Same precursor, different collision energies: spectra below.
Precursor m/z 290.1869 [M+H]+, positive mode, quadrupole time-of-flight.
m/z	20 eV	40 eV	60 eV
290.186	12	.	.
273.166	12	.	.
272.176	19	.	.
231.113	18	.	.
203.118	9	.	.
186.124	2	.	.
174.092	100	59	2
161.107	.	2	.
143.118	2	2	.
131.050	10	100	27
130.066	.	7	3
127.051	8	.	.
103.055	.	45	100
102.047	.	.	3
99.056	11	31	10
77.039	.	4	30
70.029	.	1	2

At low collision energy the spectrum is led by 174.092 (C11H12NO+); at high energy, 103.055 (C8H7+) takes over.
1. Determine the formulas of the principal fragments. 272.176 C16H22N3O+; 231.113 C13H15N2O2+; 174.092 C11H12NO+; 131.050 C9H7O+; 103.055 C8H7+; 99.056 C4H7N2O+; 77.039 C6H5+
2. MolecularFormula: C16H23N3O2
3. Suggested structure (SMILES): C1CNC(=O)CC(c2ccccc2)N1CC(=O)NCCC
